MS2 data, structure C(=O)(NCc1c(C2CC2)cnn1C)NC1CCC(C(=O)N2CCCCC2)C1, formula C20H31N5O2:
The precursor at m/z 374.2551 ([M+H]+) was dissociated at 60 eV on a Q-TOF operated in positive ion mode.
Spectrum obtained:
tall (> 30 %) | 112.0767 [C6H10NO+], 123.0928 [C7H11N2+], 180.1392 [C11H18NO+]
medium (5–30 %) | 69.0712 [C5H9+], 84.0821 [C5H10N+], 86.0979 [C5H12N+], 93.0583 [C6H7N+], 94.0660 [C6H8N+], 95.0633, 108.0816 [C7H10N+], 119.0618 [C7H7N2+], 120.0690 [C7H8N2+], 135.0925 [C8H11N2+], 152.1194 [C8H14N3+], 152.1443 [C10H18N+]
short (≤ 5 %) | 77.0400 [C6H5+], 80.0505 [C5H6N+], 95.0506 [C6H7O+], 106.0661 [C7H8N+], 107.0731 [C7H9N+]
CCS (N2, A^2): 196.1
